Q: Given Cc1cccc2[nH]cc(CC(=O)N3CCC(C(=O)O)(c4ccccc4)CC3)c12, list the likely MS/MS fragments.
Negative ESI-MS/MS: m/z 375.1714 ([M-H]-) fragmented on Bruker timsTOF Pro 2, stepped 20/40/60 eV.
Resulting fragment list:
(142.068,47)
(144.084,55)
(170.067,103)
(303.188,27)
(331.181,1000)
Ion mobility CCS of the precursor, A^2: 200.9
